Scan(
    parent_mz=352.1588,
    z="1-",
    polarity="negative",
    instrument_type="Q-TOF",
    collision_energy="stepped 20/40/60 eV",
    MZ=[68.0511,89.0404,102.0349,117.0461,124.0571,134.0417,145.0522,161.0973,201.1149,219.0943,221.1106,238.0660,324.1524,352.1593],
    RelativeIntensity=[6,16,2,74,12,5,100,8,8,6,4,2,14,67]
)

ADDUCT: [M-H]-
FORMULA: C19H20FN5O
GROUPS: amide; benzene ring; aryl fluoride
SMILES: Cc1ccc(F)cc1NC(=O)C(C(C)C)n1nnc(-c2ccccc2)n1
